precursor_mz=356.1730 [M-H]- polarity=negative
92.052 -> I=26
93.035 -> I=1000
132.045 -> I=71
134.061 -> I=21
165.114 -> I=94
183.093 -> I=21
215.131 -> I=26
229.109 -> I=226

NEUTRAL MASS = 357.1801
CANDIDATE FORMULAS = C17H31Cl2F2N (+0.3 ppm), C18H23N5O3 (+0.5 ppm), C14H31NO7S (-5.2 ppm); 45 CHNOPSFCl formulas within 10 ppm
FORMULA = C18H23N5O3
SMILES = Cn1cc(N2CCN(C(=O)CNC(=O)COc3ccccc3)CC2)cn1
NAME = N-{2-[4-(1-methyl-1H-pyrazol-4-yl)piperazin-1-yl]-2-oxoethyl}-2-phenoxyacetamide
INSTRUMENT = Bruker timsTOF Pro 2
COLLISION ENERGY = 40 eV
CCS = 186.5
